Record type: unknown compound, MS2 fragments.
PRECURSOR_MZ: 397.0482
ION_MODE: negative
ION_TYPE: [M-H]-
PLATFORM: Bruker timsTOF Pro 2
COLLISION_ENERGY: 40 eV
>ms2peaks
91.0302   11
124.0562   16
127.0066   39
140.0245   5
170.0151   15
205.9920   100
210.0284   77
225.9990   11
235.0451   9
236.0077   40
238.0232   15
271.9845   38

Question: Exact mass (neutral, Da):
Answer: 398.0558
Question: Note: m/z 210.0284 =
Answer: C9H3F3N3-
Question: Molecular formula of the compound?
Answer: C17H11ClF4N4O
Question: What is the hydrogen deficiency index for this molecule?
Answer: 12
Question: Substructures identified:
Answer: amide, benzene ring, pyridine, pyrazole, trifluoromethyl, aryl fluoride, aryl chloride
Question: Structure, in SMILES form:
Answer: Cc1cc(F)cc(NC(=O)c2cnn(-c3ncccc3Cl)c2C(F)(F)F)c1
Question: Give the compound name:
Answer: 1-(3-chloropyridin-2-yl)-N-(3-fluoro-5-methylphenyl)-5-(trifluoromethyl)-1H-pyrazole-4-carboxamide
